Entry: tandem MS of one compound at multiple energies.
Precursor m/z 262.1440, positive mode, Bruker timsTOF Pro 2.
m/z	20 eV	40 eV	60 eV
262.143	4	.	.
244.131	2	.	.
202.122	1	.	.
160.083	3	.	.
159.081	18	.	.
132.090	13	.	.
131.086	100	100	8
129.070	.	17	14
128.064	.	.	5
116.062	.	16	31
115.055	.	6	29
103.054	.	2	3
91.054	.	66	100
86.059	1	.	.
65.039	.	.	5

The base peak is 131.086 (C10H11+) when the collision energy is low and 91.054 (C7H7+) when it is high.
Precursor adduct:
[M+H]+
Deduce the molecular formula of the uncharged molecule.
C15H19NO3
Putative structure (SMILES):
Cc1ccccc1C1(C(=O)N(C)CCC(=O)O)CC1
